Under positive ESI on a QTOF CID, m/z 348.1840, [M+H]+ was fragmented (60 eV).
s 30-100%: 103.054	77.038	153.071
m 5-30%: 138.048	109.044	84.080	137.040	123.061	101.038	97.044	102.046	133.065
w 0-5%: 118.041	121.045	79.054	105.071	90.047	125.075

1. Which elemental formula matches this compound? C17H22FN5O2
2. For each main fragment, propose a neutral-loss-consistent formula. 153.071 C9H10FO+, 137.040 C8H6FO+, 123.061 C8H8F+, 109.044 C7H6F+, 103.054 C8H7+, 101.038 C8H5+, 84.080 C5H10N+, 77.038 C6H5+
3. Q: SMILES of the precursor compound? COc1cccc(F)c1C(C)NC(=O)c1cn(C2CCNCC2)nn1
